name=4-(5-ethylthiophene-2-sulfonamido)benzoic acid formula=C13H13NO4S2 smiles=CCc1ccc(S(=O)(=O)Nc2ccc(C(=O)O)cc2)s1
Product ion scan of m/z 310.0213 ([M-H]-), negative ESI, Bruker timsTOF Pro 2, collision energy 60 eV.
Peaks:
90.0350	212	C6H4N-
91.0430	999	C6H5N-
92.0507	97	C6H6N-
96.0042	35	C5H4S-
109.0117	29	C6H5S-
110.0070	319	C5H4NS-
110.0197	72	C6H6S-
111.0275	487	C6H7S-
125.0305	62
135.0324	275
148.0233	22
155.0054	50	C6H5NO2S-
186.0390	39
